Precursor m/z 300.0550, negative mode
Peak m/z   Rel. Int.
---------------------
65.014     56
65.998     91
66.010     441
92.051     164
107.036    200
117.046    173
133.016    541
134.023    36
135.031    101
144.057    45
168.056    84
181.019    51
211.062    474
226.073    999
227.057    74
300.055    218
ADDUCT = [M-H]-
NEUTRAL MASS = 301.0633
FORMULA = C13H11N5O2S
FRAGMENTS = 211.062 C11H7N4O-, 133.016 C5HN4O-, 107.036 C4H3N4-
SMILES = NC(=O)CSc1nc2[nH]ncc2c(=O)n1-c1ccccc1
INSTRUMENT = Orbitrap ID-X, MSn scans merged into one pseudo-MS2
COLLISION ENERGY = stepped or merged NCE 20/30/40/60
